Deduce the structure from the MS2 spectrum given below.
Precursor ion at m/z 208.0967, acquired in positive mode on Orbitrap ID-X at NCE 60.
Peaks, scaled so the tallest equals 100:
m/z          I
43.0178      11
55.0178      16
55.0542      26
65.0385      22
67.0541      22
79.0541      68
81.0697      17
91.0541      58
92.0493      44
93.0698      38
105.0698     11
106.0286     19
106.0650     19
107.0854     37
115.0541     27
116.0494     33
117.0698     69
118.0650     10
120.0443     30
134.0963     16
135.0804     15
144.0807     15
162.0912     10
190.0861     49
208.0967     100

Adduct [M+H]+ -> M = 208.0967 - 1.0073 = 207.0894 Da
My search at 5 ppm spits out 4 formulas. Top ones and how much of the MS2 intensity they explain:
C9H15F2NS +0.5 ppm, 34%
C11H13NO3 -0.6 ppm, 100%
C6H14ClN5O +3.6 ppm, 14%
C5H14N5O2P +4.4 ppm, 87%
The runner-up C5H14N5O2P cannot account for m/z 144.0807, which C11H13NO3 explains as C10H10N+.
C11H13NO3 is favoured by the fragmentation data (-0.6 ppm; RDBE 6).
Formulas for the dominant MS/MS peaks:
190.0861 C11H12NO2+, loss of water (H2O)
120.0443 C7H6NO+, loss of C4H8O2
116.0494 C8H6N+, loss of C3H8O3
106.0286 C6H4NO+, loss of C5H10O2
92.0493 C6H6N+, loss of C5H8O3
67.0541 C5H7+, loss of C6H7NO3
55.0542 C4H7+, loss of C7H7NO3
Cleaved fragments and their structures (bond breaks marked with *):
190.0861 *C(=O)c1cc2c([nH]c1=O)CCCCC2
67.0541 *CCCCC*
The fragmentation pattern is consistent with C(=O)(O)c1cc2c([nH]c1=O)CCCCC2, formula C11H13NO3.
